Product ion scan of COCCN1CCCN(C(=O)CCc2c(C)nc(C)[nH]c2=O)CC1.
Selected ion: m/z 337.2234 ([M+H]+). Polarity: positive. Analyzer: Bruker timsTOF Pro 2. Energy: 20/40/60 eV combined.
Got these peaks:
96.045 : 6 (C5H6NO+), 99.093 : 3 (C5H11N2+), 102.092 : 2 (C5H12NO+), 110.060 : 2 (C6H8NO+), 116.108 : 4 (C6H14NO+)
133.077 : 3 (C8H9N2+), 137.072 : 87 (C7H9N2O+), 151.087 : 53 (C8H11N2O+), 159.150 : 48 (C8H19N2O+), 179.082 : 82 (C9H11N2O2+)
236.139 : 3 (C12H18N3O2+), 305.198 : 2 (C16H25N4O2+), 337.224 : 100 (C17H29N4O3+)
